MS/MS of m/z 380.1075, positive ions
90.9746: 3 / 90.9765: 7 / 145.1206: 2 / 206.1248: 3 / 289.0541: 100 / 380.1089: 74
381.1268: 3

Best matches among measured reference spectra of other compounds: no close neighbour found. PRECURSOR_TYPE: [M+K]+. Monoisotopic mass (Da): 341.1449. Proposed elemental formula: C20H23NO2S. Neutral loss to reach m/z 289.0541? C7H7. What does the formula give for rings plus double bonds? 10. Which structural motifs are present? amide; benzene ring. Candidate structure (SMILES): O=C(Nc1cccc(CS(=O)Cc2ccccc2)c1)C1CCCC1. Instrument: Bruker timsTOF Pro 2. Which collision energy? 20 eV. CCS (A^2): 189.5.
